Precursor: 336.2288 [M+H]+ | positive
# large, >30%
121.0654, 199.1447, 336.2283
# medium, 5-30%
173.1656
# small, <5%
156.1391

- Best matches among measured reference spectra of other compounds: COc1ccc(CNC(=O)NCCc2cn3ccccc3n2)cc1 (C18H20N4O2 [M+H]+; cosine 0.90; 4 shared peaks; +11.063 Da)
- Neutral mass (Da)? 335.2209
- Formulas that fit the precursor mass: C18H29N3O3 (+1.9 ppm), C15H33N3O3S (-8.2 ppm), C14H25N9O (+9.9 ppm); 16 CHNOPSFCl formulas within 10 ppm
- Assigned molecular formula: C18H29N3O3
- Which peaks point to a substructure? 121.0654 = methoxybenzyl
- Which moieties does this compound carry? methoxy; tertiary amine; urea; benzene ring; morpholine
- Any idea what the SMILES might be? c1cc(OC)ccc1CNC(=O)NCC1CN(CC(C)C)CCO1
- MS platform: Bruker timsTOF Pro 2
- Energy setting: 20 eV
- CCS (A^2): 179.8
